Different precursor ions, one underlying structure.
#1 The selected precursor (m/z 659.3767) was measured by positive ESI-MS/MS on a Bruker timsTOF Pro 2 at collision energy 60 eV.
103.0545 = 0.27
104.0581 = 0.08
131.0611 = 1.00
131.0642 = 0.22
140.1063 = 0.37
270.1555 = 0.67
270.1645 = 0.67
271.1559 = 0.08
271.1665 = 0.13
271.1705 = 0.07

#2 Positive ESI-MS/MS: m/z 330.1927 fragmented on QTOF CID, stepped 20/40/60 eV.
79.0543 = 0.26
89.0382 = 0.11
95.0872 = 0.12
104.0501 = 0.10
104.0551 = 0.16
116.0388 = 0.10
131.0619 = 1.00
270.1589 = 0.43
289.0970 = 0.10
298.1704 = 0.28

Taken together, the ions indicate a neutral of 329.1847 from 659.3767 as [2M+H]+; 329.1854 from 330.1927 as [M+H]+.
- Which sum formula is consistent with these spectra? C17H23N5O2
- Key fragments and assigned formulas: from the [M+H]+ precursor, 298.1704 C16H20N5O+; 104.0501 C7H6N+; 95.0872 C7H11+; 89.0382 C7H5+; 79.0543 C6H7+
- Enter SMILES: COC1CCC(CC(=O)NCc2ccc(-c3nnn[nH]3)cc2)CC1
- Identified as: 2-(4-methoxycyclohexyl)-N-{[4-(1H-1,2,3,4-tetrazol-5-yl)phenyl]methyl}acetamide
